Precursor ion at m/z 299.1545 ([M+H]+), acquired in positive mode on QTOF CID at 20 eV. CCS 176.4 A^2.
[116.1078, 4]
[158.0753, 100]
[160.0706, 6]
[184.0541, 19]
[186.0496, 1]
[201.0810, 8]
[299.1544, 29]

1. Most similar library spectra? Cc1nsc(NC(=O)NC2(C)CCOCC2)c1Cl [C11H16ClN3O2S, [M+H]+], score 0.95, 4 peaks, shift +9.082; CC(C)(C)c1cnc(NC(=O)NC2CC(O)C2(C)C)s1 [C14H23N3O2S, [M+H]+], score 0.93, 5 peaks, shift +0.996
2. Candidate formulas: C8H17F3N8O (-1.7 ppm), C13H22N4O2S (+2.9 ppm), C12H27ClN2O2S (-3.2 ppm), C17H24ClFO (-9.2 ppm); 27 CHNOPSFCl formulas within 10 ppm
3. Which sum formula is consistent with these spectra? C13H22N4O2S
4. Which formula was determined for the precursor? C13H23N4O2S+
5. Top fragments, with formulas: 201.0810 C7H13N4OS+; 184.0541 C7H10N3OS+; 158.0753 C6H12N3S+; 116.1078 C6H14NO+
6. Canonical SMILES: CC(C)Cc1nnc(NC(=O)NC2(C)CCOCC2)s1
